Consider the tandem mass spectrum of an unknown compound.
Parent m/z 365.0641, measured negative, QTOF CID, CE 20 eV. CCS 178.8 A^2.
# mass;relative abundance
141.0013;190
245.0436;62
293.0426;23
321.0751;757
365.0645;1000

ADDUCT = [M-H]-
NEUTRAL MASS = 366.0708
PRECURSOR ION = C16H17N2O4S2-
FRAGMENTS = 321.0751 C15H17N2O2S2-; 245.0436 C9H13N2O2S2-; 141.0013 C6H5O2S-
NEUTRAL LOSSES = CO2 (carbon dioxide) to 321.0751
FORMULA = C16H18N2O4S2
RDBE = 9
GROUPS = carboxylic acid, tertiary amine, sulfonamide, benzene ring, piperazine, thiophene
NAME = 4-({4-[(thiophen-2-yl)methyl]piperazin-1-yl}sulfonyl)benzoic acid
SMILES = O=C(O)c1ccc(S(=O)(=O)N2CCN(Cc3cccs3)CC2)cc1
